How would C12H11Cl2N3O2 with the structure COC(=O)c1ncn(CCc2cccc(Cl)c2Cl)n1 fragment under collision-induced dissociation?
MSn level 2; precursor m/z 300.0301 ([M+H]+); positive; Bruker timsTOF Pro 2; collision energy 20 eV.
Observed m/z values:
268.0044 = 100 (C11H8Cl2N3O+)
300.0303 = 35 (C12H12Cl2N3O2+)
172.9922 = 29 (C8H7Cl2+)
128.0457 = 7 (C4H6N3O2+)
286.0142 = 3 (C11H10Cl2N3O2+)
